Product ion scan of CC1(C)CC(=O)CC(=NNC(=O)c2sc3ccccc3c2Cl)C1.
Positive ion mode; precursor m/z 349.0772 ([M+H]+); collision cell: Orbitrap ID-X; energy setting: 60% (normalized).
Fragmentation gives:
(41.0384, 37),
(43.0541, 43),
(55.0540, 76),
(68.0127, 332),
(69.0695, 107),
(71.0852, 61),
(79.0538, 36),
(83.0488, 151),
(93.0695, 35),
(96.0804, 53),
(111.0800, 52),
(123.0674, 33),
(124.0753, 91),
(166.9714, 146),
(194.9663, 1000),
(211.9931, 29)
